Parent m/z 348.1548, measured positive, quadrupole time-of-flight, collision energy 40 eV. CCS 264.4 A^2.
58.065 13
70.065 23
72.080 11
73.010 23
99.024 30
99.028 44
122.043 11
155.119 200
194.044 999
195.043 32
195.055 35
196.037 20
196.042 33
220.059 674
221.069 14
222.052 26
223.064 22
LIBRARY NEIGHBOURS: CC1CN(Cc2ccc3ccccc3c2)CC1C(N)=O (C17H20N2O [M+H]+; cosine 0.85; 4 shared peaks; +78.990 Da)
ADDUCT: [M+H]+
FORMULA: C18H22FN3OS
FRAGMENTS: 220.059 C12H11FNS+
DIAGNOSTIC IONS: 70.065 = pyrrolinium (proline/pyrrolidine immonium)
SMILES: Cc1nc(-c2ccc(F)cc2)sc1C(C)NCC(=O)N1CCCC1
